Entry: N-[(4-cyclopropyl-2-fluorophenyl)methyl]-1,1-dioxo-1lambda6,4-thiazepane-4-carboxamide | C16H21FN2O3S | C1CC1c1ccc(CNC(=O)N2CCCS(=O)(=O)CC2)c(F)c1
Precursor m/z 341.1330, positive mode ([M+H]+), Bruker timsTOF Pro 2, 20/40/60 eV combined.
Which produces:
Intense: 149.0768 [C10H10F+] 150.0585 [C5H12NO2S+]
Moderate: 109.0452 [C7H6F+] 121.0326 [C4H9O2S+] 128.0620 [C10H8+] 129.0705 134.0519 [C9H7F+]
Faint: 115.0548 116.0626 [C9H8+] 127.0550 133.0438 [C4H9N2OS+] 176.0392 [C6H10NO3S+]
CCS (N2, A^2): 179.0
